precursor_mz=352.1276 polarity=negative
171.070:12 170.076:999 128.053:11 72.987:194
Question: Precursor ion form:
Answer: [M-H]-
Question: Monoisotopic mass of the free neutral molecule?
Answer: 353.1344
Question: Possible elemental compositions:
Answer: C15H23N5OS2 (+1.3 ppm), C12H19ClF3N7 (+1.8 ppm), C14H25ClFN3O2S (+2.5 ppm), C12H16FN9O3 (-3.2 ppm), C14H28ClN3OS2 (-3.8 ppm); 64 CHNOPSFCl formulas within 10 ppm
Question: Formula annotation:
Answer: C15H23N5OS2
Question: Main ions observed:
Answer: 170.076 C7H12N3S-
Question: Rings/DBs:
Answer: 7
Question: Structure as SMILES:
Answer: CCC(CC)c1nnc(NC(=O)N(CC)CCc2nccs2)s1
Question: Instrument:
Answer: Bruker timsTOF Pro 2
Question: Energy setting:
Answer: 40 eV
Question: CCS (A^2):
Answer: 192.1
